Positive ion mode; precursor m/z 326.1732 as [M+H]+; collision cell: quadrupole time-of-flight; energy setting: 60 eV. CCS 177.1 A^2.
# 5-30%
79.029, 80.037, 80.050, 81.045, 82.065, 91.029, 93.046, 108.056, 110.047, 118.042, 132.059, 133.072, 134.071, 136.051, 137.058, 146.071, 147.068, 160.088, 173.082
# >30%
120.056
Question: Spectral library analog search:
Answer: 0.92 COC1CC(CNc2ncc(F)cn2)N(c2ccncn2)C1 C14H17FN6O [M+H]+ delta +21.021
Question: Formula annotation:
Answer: C16H19N7O
Question: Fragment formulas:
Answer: 173.082 C9H9N4+; 160.088 C9H10N3+; 147.068 C7H7N4+; 120.056 C6H6N3+; 108.056 C5H6N3+; 82.065 C5H8N+; 80.037 C4H4N2+; 79.029 C4H3N2+
Question: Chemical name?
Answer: 2-({[(2R,4R)-4-methoxy-1-(pyrimidin-4-yl)pyrrolidin-2-yl]methyl}amino)-6-methylpyrimidine-4-carbonitrile
Question: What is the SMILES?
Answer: COC1CC(CNc2nc(C)cc(C#N)n2)N(c2ccncn2)C1
